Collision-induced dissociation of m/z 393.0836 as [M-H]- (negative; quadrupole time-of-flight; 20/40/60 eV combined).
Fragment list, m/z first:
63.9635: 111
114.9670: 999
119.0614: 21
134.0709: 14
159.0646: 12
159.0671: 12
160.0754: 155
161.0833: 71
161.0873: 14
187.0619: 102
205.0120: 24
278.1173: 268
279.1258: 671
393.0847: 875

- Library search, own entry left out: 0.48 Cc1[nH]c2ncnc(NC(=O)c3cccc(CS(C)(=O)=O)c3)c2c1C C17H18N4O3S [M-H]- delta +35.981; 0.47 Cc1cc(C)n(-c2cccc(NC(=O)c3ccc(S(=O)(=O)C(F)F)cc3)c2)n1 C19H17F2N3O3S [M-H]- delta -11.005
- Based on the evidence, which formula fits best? C17H16F2N4O3S
- Formula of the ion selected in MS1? C17H15F2N4O3S-
- Assigned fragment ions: 279.1258 C16H15N4O-, 278.1173 C16H14N4O-, 187.0619 C9H7N4O-, 161.0833 C8H9N4-, 114.9670 CHF2O2S-, 63.9635 O2S-
- Functional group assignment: amide, sulfone, benzene ring, pyrimidine
- Elucidated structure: C(F)(F)S(=O)(=O)Cc1ccc(C(=O)Nc2ncnc3[nH]c(C)c(C)c23)cc1
- Identity: 4-(difluoromethanesulfonylmethyl)-N-{5,6-dimethyl-7H-pyrrolo[2,3-d]pyrimidin-4-yl}benzamide
